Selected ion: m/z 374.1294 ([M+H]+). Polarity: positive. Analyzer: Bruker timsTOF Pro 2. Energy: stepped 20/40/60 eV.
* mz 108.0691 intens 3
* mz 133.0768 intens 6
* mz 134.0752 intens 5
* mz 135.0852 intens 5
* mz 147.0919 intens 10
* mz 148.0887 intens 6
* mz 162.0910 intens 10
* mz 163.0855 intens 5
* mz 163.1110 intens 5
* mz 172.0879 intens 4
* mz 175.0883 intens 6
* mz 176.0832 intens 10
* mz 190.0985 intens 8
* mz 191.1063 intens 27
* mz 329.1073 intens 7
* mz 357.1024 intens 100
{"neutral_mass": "373.1209", "formula": "C17H19N5O3S", "fragments": "357.1024 C17H17N4O3S+, 329.1073 C16H17N4O2S+, 190.0985 C10H12N3O+, 176.0832 C9H10N3O+, 163.0855 C9H11N2O+, 162.0910 C10H12NO+, 147.0919 C9H11N2+, 133.0768 C8H9N2+", "smiles": "Cn1cc(C(N)=O)c(C2CCCN(S(=O)(=O)c3ccccc3C#N)C2)n1", "name": "3-[1-(2-cyanobenzenesulfonyl)piperidin-3-yl]-1-methyl-1H-pyrazole-4-carboxamide"}
